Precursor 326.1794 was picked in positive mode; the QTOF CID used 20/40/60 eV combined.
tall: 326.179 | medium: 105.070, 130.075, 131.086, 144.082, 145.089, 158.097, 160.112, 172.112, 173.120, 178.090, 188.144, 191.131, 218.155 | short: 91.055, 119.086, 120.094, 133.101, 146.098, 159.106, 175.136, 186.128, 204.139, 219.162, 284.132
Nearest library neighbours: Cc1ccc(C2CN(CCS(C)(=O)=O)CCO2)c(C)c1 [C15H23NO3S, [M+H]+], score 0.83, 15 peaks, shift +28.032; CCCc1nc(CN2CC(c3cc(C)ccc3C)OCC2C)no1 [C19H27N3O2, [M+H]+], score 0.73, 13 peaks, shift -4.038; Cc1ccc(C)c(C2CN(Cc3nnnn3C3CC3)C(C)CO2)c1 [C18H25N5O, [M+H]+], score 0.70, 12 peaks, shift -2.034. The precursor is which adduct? [M+H]+. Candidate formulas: C14H28FNO4S (-0.6 ppm), C17H27NO3S (+2.9 ppm), C14H23N5O4 (-8.9 ppm); 23 CHNOPSFCl formulas within 10 ppm. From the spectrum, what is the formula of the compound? C17H27NO3S. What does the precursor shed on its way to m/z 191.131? C5H11O2S. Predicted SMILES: C1CN(CCS(=O)(=O)C(C)C)CC(c2ccc(C)cc2C)O1.
